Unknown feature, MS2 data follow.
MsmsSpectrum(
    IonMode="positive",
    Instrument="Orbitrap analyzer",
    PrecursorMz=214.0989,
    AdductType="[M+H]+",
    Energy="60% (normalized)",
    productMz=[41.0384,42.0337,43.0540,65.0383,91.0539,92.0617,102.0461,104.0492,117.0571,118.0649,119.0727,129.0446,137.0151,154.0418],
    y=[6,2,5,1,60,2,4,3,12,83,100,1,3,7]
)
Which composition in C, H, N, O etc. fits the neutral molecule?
C11H16ClNO
Molecular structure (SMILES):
N(CC(O)c1ccccc1Cl)C(C)C
Which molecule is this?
Clorprenaline
